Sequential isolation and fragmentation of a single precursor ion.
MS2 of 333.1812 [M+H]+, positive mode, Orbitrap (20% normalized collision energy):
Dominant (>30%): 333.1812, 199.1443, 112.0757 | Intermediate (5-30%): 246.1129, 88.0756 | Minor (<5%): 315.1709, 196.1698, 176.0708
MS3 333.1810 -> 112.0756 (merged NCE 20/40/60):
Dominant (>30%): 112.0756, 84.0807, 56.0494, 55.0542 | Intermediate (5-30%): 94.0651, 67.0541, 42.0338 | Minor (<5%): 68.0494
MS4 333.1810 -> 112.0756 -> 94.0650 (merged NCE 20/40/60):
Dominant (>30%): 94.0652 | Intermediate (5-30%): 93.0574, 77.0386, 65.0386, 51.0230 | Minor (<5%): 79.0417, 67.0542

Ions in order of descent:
C18H25N2O4+ -(C12H15NO3)-> C6H10NO+ -(H2O)-> C6H8N+
Question: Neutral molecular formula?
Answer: C18H24N2O4
Question: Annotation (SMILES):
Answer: C1CN(C(=O)Cc2cccc(O)c2)CCC1C(=O)N1CCOCC1
